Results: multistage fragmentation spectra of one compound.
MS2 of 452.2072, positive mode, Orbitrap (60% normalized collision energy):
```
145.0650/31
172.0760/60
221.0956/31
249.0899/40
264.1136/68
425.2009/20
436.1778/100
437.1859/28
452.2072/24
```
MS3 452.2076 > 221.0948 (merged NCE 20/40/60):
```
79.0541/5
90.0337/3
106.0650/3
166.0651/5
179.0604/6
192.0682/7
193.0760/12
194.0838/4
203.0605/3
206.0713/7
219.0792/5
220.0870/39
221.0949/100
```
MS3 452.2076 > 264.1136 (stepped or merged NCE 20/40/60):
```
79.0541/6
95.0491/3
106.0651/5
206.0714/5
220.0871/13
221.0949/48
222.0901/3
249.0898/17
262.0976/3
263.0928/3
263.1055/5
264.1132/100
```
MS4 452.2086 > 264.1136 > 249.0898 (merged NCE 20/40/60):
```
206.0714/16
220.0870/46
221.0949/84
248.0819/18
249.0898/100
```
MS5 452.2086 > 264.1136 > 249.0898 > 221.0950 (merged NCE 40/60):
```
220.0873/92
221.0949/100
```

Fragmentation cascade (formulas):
C27H26N5O2+ -(C13H15N2O2)-> C14H11N3+
C27H26N5O2+ -(C11H12N2O)-> C16H14N3O+ -(CH3)-> C15H11N3O+ -(CO)-> C14H11N3+
ADDUCT: [M+H]+
FORMULA: C27H25N5O2
SMILES: COc1ccc2c(Nc3cc(NC(=O)c4cccc(C(C)(C)C#N)c4)ccc3C)ncnc2c1
